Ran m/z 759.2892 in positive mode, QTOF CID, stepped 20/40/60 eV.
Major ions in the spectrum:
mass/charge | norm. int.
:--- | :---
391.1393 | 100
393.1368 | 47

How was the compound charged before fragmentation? [2M+Na]+. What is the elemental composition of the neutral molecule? C18H25ClN2O4.
